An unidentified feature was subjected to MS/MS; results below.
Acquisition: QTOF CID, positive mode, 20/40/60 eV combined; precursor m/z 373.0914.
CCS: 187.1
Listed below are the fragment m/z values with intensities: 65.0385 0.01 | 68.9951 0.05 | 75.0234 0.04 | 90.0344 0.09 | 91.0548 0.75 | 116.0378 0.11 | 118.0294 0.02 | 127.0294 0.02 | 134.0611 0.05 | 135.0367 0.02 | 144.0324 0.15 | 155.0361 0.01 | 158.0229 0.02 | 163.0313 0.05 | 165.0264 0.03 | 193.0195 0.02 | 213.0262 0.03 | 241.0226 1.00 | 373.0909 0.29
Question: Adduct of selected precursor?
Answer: [M+H]+
Question: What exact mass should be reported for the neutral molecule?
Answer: 372.0834
Question: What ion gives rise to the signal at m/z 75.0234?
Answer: C6H3+
Question: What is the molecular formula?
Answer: C18H11F3N4O2
Question: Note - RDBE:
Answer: 14
Question: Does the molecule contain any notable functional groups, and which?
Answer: benzene ring, trifluoromethyl
Question: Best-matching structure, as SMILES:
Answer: FC(F)(F)c1nc(-c2ccc(-c3nc(Cc4ccccc4)no3)cc2)no1
